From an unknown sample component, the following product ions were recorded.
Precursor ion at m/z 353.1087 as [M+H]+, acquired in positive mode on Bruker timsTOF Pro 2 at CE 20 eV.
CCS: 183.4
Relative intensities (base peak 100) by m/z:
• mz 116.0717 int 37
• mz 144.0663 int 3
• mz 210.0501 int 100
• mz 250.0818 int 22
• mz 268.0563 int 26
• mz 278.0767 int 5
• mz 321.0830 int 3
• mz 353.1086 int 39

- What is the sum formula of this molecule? C15H17FN4O3S
- SMILES: COC(=O)NC(C)(C)C(=O)Nc1nnc(Cc2cccc(F)c2)s1
- Identified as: methyl N-[1-({5-[(3-fluorophenyl)methyl]-1,3,4-thiadiazol-2-yl}carbamoyl)-1-methylethyl]carbamate
